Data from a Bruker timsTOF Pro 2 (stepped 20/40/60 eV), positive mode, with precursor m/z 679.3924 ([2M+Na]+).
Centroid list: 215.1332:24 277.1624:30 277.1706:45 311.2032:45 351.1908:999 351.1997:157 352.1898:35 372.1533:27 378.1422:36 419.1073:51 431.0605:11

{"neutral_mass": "328.2012", "formula": "C17H24N6O", "precursor_ion": "C34H48N12NaO2+", "fragments": "351.1908 C17H24N6NaO+"}
